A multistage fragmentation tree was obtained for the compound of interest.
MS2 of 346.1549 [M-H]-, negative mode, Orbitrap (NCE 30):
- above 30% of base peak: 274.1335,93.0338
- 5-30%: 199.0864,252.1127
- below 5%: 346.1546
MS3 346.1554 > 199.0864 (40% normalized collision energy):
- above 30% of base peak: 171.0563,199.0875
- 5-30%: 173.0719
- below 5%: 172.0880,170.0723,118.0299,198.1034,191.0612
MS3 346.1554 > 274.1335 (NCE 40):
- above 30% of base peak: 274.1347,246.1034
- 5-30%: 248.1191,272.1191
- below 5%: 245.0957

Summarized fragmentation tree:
C21H20N3O2- -(C3H4O2)-> C18H16N3-
- Determine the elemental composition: C21H21N3O2
- Structural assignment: CC(Oc1ccccc1)C(=O)Nc1cccc(-c2cnc3n2CCC3)c1
